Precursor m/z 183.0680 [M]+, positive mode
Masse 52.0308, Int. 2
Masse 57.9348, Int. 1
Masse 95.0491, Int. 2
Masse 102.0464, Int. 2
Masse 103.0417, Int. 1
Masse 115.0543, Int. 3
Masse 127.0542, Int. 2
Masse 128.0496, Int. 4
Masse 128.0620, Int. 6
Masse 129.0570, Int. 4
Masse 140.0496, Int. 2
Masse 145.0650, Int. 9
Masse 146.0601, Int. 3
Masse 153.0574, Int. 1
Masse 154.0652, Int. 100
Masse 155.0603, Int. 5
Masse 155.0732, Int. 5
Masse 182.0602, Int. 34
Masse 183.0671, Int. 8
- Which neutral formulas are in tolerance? C12H9NO (+0.7 ppm), C4H11ClFN5 (-0.8 ppm)
- Molecular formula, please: C12H9NO
- Neutral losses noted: CO (carbon monoxide) to 155.0732
- Which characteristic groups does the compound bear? aniline nitrogen; benzene ring
- Which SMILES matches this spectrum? c1ccc2c(c1)Nc1ccccc1O2
- Which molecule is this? Phenoxazine
- Which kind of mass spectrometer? Orbitrap ID-X
- Which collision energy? NCE 60%
